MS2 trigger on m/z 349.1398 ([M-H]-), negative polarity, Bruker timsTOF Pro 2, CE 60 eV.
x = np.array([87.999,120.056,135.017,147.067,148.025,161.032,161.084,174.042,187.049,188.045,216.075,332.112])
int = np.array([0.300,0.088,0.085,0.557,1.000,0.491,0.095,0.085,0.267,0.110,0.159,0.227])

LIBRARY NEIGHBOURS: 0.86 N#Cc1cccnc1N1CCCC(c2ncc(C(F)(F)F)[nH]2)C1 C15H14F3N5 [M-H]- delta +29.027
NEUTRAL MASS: 350.1467
CANDIDATE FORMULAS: C10H25ClF2N6OS (+1.0 ppm), C16H17F3N6 (+1.1 ppm), C17H22N2O6 (-2.0 ppm); 74 CHNOPSFCl formulas within 10 ppm
FORMULA: C16H17F3N6
FRAGMENTS: 332.112 C16H13F3N5-, 187.049 C8H6F3N2-, 161.032 C6H4F3N2-, 148.025 C5H3F3N2-, 147.067 C7H7N4-
SMILES: Cc1nnc(N2CCCC(c3ncc(C(F)(F)F)[nH]3)C2)c(C#N)c1C
